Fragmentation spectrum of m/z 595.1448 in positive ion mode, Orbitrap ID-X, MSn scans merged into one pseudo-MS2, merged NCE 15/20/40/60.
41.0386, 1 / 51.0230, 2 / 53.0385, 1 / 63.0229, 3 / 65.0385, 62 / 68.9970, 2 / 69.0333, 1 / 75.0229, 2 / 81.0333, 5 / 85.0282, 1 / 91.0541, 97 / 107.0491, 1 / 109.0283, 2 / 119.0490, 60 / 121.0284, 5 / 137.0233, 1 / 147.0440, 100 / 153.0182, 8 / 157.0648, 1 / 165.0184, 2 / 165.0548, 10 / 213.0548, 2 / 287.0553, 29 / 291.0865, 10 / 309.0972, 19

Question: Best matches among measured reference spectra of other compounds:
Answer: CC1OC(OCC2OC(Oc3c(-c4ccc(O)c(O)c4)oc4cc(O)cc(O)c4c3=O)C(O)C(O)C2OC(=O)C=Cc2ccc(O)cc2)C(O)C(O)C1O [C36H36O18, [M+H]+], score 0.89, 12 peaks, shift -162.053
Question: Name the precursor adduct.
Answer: [M+H]+
Question: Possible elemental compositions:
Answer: C30H26O13 (+0.3 ppm), C16H30ClF3N4O14 (-4.0 ppm), C22H37Cl2FN2O7S2 (-4.7 ppm); 468 CHNOPSFCl formulas within 5 ppm
Question: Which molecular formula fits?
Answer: C30H26O13
Question: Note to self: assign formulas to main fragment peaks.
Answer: 309.0972 C15H17O7+, 291.0865 C15H15O6+, 287.0553 C15H11O6+, 165.0548 C9H9O3+, 147.0440 C9H7O2+, 119.0490 C8H7O+, 91.0541 C7H7+, 65.0385 C5H5+
Question: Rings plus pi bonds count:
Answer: 18
Question: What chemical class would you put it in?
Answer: Phenylpropanoids and polyketides > Flavonoids > Flavonoid glycosides
Question: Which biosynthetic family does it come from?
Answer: Shikimates and Phenylpropanoids / Flavonoids / Flavonols
Question: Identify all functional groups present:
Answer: ester; phenol; alcohol; glycoside; benzene ring
Question: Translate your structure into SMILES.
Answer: c1(-c2ccc(O)cc2)oc2cc(O)cc(O)c2c(=O)c1OC1OC(COC(=O)C=Cc2ccc(O)cc2)C(O)C(O)C1O
Question: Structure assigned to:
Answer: Tiliroside
